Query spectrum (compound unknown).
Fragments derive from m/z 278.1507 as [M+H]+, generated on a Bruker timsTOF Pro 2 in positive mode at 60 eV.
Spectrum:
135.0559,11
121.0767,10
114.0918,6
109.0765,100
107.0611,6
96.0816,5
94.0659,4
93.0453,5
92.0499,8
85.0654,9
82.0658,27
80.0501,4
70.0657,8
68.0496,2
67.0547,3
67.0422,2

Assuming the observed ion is [M+H]+, M is 278.1507 - 1.0073 = 277.1434 Da.
Got 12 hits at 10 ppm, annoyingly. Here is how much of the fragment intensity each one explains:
C14H19N3O3 +2.8 ppm, 100%
C12H16FN7 -6.1 ppm, 88%
C8H20N7O2P +6.5 ppm, 95%
Record: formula C14H19N3O3; mass accuracy +2.8 ppm; RDBE 7; chosen by fragment support.
Fragment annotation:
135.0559 C7H7N2O+, loss of C7H13NO2
121.0767 C7H9N2+, loss of C7H11NO3
109.0765 C6H9N2+, loss of C8H11NO3
85.0654 C5H9O+, loss of C9H11N3O2
82.0658 C5H8N+, loss of C9H12N2O3
Which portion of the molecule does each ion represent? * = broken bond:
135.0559 *C(=O)Nc1cccnc1C
109.0765 *Nc1cccnc1C
85.0654 *CCCCC(*)O
Output: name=2-(3-hydroxy-2-oxoazepan-1-yl)-N-(2-methylpyridin-3-yl)acetamide; formula=C14H19N3O3; smiles=Cc1ncccc1NC(=O)CN1CCCCC(O)C1=O
